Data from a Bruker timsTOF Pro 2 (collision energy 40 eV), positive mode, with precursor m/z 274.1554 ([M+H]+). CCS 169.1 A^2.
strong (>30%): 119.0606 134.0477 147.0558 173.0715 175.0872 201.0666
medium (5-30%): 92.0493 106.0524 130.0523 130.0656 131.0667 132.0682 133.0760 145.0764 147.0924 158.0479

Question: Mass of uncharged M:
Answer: 273.1477
Question: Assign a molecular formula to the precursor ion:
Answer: C15H20N3O2+
Question: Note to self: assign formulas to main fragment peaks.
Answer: 201.0666 C11H9N2O2+, 175.0872 C10H11N2O+, 173.0715 C10H9N2O+, 134.0477 C7H6N2O+, 119.0606 C7H7N2+
Question: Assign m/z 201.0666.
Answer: C11H9N2O2+
Question: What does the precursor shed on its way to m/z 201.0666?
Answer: C4H11N
Question: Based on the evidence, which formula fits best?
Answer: C15H19N3O2
Question: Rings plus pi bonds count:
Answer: 8
Question: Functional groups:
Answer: amide; benzene ring; imidazole
Question: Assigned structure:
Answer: CC(C)CNC(=O)c1ccc2[nH]c(=O)n(C3CC3)c2c1
